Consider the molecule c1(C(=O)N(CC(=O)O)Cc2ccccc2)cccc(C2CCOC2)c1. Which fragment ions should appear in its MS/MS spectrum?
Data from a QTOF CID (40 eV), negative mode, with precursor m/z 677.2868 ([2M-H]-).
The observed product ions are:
strong (>30%): 338.1402 [C20H20NO4-]
medium (5-30%): 189.0915 [C12H13O2-] 292.1350 [C19H18NO2-] 294.1492 [C19H20NO2-]
weak (<5%): 118.0651 [C8H8N-] 146.0603 [C9H8NO-] 147.0809 [C10H11O-] 203.0958 [C12H13NO2-]
CCS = 258.9
